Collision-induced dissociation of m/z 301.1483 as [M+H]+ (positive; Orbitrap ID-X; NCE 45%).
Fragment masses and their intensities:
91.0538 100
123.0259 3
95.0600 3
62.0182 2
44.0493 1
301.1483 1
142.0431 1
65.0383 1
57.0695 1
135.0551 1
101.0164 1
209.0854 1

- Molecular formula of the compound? C16H20N4S
- What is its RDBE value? 9
- Molecular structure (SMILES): Cc1nsc(N2CC3CN(Cc4ccccc4)CC3C2)n1
